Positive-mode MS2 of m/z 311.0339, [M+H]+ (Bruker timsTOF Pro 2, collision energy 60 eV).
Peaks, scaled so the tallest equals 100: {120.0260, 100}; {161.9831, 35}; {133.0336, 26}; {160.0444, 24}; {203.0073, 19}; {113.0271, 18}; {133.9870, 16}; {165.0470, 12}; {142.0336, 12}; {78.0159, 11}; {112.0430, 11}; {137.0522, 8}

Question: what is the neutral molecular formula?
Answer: C10H12F2N2O3S2
Question: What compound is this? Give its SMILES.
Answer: O=S1(=O)CC(CCSc2nc(O)cc(C(F)F)n2)C1
